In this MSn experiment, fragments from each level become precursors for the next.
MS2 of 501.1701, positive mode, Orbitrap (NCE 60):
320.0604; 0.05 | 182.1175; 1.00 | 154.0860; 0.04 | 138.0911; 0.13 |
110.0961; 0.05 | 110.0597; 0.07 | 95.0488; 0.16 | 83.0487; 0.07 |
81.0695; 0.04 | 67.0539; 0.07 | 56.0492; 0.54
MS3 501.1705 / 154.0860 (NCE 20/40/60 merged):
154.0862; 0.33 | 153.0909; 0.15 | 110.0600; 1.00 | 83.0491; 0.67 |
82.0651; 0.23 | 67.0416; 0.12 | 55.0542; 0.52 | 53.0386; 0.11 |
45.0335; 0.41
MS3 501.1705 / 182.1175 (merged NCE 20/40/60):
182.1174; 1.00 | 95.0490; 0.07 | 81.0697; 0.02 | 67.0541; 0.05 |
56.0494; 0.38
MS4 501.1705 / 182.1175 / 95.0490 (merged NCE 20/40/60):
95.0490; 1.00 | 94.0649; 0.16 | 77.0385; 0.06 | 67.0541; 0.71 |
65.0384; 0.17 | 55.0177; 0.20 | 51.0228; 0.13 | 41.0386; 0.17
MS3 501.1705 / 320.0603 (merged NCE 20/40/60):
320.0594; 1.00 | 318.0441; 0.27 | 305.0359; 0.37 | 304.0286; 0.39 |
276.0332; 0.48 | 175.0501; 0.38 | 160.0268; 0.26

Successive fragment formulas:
C25H27ClFN4O4+, minus C17H15ClFN3O2 gives C8H12NO2+
C25H27ClFN4O4+, minus C15H11ClFN3O2 gives C10H16NO2+, minus C4H9NO gives C6H7O+
C25H27ClFN4O4+, minus C10H15NO2 gives C15H12ClFN3O2+
{"adduct": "[M+H]+", "formula": "C25H26ClFN4O4", "class": "Diazanaphthalenes / Benzodiazines", "smiles": "COc1cc2ncnc(Nc3ccc(F)c(Cl)c3)c2cc1OCCN1CC2(CC2)C2(C1)OCCO2", "name": "Simotinib"}
